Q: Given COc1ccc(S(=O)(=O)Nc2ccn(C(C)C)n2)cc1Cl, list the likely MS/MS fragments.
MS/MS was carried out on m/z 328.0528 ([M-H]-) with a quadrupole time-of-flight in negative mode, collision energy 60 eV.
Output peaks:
30-100%: m/z 125.9869; 151.9912; 111.0014 [C6H4Cl-]; 141.9828
5-30%: m/z 179.0012; 81.0338; 206.0151; 205.0035; 150.9950
0-5%: m/z 206.0083; 109.0768 [C6H9N2-]; 140.9993; 206.0111; 109.0793; 120.0432; 63.9612 [O2S-]; 81.0378
Ion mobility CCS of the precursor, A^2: 176.2
